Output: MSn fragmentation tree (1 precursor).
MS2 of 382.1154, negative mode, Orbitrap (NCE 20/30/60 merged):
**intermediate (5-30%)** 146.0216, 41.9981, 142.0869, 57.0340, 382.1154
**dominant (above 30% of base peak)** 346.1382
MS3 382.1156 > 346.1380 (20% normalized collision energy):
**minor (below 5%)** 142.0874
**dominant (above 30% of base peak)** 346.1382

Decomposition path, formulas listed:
C15H20ClF3N3O3- -(ClH)-> C15H19F3N3O3-
1. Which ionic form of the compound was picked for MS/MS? [M+Cl]-
2. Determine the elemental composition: C15H20F3N3O3
3. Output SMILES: CC1COCC(CO)(CNC(=O)c2ccnc(C(F)(F)F)c2)N1C
